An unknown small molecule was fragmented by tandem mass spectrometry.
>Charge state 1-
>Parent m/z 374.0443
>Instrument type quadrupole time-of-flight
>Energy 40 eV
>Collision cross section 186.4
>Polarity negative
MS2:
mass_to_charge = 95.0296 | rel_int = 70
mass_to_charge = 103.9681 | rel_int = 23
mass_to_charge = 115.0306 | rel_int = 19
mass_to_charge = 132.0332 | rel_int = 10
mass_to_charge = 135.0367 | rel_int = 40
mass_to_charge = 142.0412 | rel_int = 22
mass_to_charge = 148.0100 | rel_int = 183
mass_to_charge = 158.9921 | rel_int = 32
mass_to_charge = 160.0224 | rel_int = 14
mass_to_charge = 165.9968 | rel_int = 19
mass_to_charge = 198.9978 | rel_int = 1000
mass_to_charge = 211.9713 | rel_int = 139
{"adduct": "[M-H]-", "neutral_mass": "375.0511", "precursor_ion": "C17H13FN3O2S2-", "fragments": "158.9921 C6H4FO2S-; 95.0296 C6H4F-", "formula": "C17H14FN3O2S2", "rdbe": "12", "groups": "aniline nitrogen; sulfonamide; benzene ring; aryl fluoride", "smiles": "O=S(=O)(Nc1nnc(C2(c3ccccc3)CC2)s1)c1ccccc1F"}
